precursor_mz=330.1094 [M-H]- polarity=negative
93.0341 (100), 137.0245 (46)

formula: C16H17N3O5
groups: carboxylic acid, amide, benzene ring
smiles: Cc1n[nH]c(=O)c(C(=O)NCCOc2ccc(C(=O)O)cc2)c1C
instrument: Bruker timsTOF Pro 2
collision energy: 40 eV
ccs: 180.4
